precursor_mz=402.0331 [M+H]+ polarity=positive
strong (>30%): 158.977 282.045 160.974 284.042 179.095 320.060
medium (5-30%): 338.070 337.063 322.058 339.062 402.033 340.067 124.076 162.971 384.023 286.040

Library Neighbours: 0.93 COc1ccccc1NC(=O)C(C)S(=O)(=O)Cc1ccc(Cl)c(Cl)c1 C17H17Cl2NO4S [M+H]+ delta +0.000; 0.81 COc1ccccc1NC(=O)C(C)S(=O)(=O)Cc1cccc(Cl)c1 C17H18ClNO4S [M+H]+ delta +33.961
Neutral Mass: 401.0255
Formula: C17H17Cl2NO4S
Fragments: 179.095 C10H13NO2+; 158.977 C7H5Cl2+; 124.076 C7H10NO+
Smiles: COc1ccccc1NC(=O)C(C)S(=O)(=O)Cc1ccc(Cl)cc1Cl
Instrument: Bruker timsTOF Pro 2
Collision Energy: 20 eV
Ccs: 176.5
